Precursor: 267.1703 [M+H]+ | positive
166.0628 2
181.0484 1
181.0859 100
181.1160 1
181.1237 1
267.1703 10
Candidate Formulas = C14H22N2O3 (-0.1 ppm), C12H24F2N2S (+0.7 ppm), C7H22N8OS (-2.6 ppm), C8H23N6O2P (+3.8 ppm); 6 CHNOPSFCl formulas within 5 ppm
Formula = C14H22N2O3
Class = Phenylmethylamines
Smiles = COc1ccc(CN2CCNCC2)c(OC)c1OC
Name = Trimetazidine
Instrument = Orbitrap ID-X
Collision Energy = 15% (normalized)
